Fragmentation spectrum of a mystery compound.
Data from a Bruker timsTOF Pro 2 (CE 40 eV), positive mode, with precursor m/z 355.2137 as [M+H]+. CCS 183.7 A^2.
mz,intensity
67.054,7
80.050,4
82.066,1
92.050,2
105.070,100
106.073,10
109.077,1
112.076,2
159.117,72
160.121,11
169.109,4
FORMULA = C20H26N4O2
NAME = 4-[(3S,4S)-4-methoxy-1-[1-(3-methylphenyl)cyclopentanecarbonyl]pyrrolidin-3-yl]-1H-1,2,3-triazole
SMILES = COC1CN(C(=O)C2(c3cccc(C)c3)CCCC2)CC1c1c[nH]nn1
